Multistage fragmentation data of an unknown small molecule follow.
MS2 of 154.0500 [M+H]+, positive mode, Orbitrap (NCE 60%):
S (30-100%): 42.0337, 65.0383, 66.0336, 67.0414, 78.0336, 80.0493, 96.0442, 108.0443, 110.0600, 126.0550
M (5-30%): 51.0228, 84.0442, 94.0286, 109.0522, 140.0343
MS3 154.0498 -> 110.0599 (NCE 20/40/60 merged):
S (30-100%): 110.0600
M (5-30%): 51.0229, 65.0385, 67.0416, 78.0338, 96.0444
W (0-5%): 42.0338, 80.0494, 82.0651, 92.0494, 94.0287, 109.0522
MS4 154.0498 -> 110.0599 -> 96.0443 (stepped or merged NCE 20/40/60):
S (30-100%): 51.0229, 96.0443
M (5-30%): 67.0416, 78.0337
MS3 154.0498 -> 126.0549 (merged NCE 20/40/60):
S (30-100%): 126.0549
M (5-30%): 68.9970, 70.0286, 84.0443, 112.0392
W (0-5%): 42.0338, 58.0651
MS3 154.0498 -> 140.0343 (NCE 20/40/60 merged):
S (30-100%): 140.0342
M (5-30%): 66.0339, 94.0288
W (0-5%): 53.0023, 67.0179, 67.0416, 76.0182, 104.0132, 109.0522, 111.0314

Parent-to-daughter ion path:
C7H8NO3+ -(CO2)-> C6H8NO+ -(CH2)-> C5H6NO+
C7H8NO3+ -(CO)-> C6H8NO2+
C7H8NO3+ -(CH2)-> C6H6NO3+
- Formula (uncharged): C7H7NO3
- Name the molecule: 1-methyl-2-oxo-1,2-dihydropyridine-4-carboxylic acid
- What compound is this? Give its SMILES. c1cn(C)c(=O)cc1C(=O)O
